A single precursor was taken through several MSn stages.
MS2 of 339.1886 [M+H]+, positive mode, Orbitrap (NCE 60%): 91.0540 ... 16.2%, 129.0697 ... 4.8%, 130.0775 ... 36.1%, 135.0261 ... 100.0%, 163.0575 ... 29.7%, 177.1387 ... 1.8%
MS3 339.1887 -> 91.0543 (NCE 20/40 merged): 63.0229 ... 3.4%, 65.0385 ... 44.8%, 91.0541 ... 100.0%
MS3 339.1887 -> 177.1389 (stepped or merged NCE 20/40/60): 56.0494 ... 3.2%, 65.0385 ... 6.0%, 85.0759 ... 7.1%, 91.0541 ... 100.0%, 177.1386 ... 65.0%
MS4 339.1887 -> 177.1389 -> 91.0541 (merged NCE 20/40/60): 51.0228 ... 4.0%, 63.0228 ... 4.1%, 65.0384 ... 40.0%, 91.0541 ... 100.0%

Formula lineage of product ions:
C21H27N2S+ -(C14H20N2S)-> C7H7+
C21H27N2S+ -(C10H10S)-> C11H17N2+ -(C4H10N2)-> C7H7+
1. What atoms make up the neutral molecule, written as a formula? C21H26N2S
2. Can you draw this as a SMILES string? c1ccc(CN2CCN(C3CCCSc4ccccc43)CC2)cc1
